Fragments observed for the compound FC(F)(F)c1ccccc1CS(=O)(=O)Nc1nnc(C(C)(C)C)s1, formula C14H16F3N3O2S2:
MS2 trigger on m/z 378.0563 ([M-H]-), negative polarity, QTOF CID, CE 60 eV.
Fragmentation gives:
103.968 100
145.027 95 C7H4F3-
155.052 85
156.060 45 C6H10N3S-
66.008 18
263.009 11
72.986 10
97.983 7 C2N3S-
112.024 5
159.044 3
171.009 2
